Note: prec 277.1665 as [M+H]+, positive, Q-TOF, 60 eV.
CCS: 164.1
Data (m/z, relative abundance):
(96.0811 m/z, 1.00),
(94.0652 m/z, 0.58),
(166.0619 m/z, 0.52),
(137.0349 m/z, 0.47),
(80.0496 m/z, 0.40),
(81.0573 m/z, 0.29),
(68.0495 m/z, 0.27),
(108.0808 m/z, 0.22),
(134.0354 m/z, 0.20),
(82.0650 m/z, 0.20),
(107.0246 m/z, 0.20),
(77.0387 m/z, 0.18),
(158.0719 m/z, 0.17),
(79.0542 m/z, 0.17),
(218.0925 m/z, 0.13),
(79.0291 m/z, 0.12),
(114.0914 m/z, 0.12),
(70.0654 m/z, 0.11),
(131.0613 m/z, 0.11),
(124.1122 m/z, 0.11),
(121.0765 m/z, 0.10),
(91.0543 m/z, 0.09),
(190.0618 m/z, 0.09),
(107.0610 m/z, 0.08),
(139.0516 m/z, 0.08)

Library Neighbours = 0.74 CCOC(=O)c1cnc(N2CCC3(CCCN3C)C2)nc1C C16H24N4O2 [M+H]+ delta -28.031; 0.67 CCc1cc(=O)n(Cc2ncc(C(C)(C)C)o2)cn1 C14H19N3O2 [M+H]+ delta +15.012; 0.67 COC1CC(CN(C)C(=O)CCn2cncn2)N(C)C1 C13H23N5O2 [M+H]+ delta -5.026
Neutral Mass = 276.1586
Formula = C14H20N4O2
Fragments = 166.0619 C7H8N3O2+; 137.0349 C6H5N2O2+; 96.0811 C6H10N+; 94.0652 C6H8N+; 80.0496 C5H6N+
Groups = ester; methoxy; tertiary amine; piperidine; pyrrolidine; pyrimidine
Smiles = COC(=O)c1cnc(N2CCC3CCN(C)CC32)nc1
